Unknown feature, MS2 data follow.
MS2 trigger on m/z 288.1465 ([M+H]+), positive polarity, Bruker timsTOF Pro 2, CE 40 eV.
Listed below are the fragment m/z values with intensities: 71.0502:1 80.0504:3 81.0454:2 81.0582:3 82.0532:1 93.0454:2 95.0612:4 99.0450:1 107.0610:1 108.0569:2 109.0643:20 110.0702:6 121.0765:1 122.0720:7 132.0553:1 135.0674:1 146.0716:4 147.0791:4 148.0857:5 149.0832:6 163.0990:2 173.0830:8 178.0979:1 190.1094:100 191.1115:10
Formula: C14H17N5O2
Groups: amide; pyrazole
Smiles: Cc1ccc(-n2nc(C)cc2NC(=O)C2CCOC2)nn1
Name: N-[3-methyl-1-(6-methylpyridazin-3-yl)-1H-pyrazol-5-yl]oxolane-3-carboxamide
